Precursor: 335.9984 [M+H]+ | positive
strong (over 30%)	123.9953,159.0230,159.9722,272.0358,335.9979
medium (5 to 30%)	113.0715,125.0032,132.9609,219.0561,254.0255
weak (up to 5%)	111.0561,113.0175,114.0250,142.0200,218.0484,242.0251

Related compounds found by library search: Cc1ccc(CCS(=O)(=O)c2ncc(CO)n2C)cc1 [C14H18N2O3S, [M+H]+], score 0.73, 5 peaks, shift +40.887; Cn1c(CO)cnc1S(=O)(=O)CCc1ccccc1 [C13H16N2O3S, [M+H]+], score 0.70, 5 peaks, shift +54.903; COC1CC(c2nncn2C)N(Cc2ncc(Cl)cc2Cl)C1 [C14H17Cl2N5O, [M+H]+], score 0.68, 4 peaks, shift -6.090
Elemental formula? C11H11Cl2N3O3S
Peak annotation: 159.9722 C6H4Cl2N+, 159.0230 C5H7N2O2S+, 123.9953 C6H3ClN+, 114.0250 C4H6N2S+, 113.0715 C5H9N2O+
Annotated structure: Cn1c(CO)cnc1S(=O)(=O)Cc1ncc(Cl)cc1Cl
Which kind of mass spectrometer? Bruker timsTOF Pro 2
Which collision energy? stepped 20/40/60 eV
Collision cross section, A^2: 167.4
